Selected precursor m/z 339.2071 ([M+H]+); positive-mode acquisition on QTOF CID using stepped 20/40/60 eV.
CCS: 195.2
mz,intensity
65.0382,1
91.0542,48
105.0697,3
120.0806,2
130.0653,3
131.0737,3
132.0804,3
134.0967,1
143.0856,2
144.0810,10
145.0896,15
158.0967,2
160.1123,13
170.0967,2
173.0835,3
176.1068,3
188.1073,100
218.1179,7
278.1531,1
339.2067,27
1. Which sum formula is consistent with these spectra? C21H26N2O2
2. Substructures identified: amide; tertiary amine; benzene ring; morpholine
3. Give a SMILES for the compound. Cc1cc(C)cc(NC(=O)CC2CN(Cc3ccccc3)CCO2)c1
